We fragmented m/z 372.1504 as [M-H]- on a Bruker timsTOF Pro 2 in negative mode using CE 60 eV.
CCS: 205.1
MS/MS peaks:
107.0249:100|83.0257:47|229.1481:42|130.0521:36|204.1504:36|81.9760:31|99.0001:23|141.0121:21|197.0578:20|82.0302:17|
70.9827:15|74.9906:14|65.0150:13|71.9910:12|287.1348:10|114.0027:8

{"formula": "C18H23N5O2S", "smiles": "N(C(=O)c1csc(NC(C)=O)n1)c1cccc(CN2CCN(C)CC2)c1"}
